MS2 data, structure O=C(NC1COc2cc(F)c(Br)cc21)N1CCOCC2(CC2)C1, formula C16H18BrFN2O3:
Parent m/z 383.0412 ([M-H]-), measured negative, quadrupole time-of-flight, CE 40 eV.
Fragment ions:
78.919=23; 212.936=100; 229.963=2; 255.941=25
CCS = 179.1
